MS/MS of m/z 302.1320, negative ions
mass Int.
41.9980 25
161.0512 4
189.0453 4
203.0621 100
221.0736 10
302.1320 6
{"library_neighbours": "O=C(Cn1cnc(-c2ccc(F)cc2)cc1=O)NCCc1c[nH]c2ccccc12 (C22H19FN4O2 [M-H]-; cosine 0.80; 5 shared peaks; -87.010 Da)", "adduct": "[M-H]-", "candidate_formulas": "C11H21F4N3S (+0.1 ppm), C9H18FN9S (+0.9 ppm), C16H18FN3O2 (+3.2 ppm); 13 CHNOPSFCl formulas within 5 ppm", "formula": "C16H18FN3O2", "diagnostic_ions": "41.9980 = cyanate", "smiles": "O=c1cc(-c2ccc(F)cc2)ncn1CC(=O)NCC(C)C", "instrument": "Orbitrap ID-X", "collision_energy": "NCE 20/30/60 merged"}
